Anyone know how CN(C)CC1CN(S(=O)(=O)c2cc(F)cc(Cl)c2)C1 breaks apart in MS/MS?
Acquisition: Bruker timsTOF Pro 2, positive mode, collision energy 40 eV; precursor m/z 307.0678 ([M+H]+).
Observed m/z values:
INTENSE (30-100%) | 128.991 [C6H3ClF+]	192.953 [C6H3ClFO2S+]
MODERATE (5-30%) | 96.081 [C6H10N+]	108.984 [C6H2Cl+]	156.997
FAINT (0-5%) | 84.081 [C5H10N+]	98.097 [C6H12N+]	113.108 [C6H13N2+]	147.045
Collision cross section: 165.7
